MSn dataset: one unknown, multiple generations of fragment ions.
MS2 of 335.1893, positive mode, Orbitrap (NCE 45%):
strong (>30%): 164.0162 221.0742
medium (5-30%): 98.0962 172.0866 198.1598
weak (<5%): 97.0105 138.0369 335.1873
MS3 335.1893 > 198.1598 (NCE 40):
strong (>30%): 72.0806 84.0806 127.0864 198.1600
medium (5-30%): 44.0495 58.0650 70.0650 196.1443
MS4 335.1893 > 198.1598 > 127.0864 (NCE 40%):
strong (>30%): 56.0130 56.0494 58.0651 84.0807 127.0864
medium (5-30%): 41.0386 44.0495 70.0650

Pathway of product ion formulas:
C17H27N4OS+ -(C7H7NS)-> C10H20N3O+ -(C4H9N)-> C6H11N2O+
1. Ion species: [M+H]+
2. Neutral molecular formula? C17H26N4OS
3. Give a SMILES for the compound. O=C(NCCCN1CCN(CC)CC1)c1cc2sccc2n1C
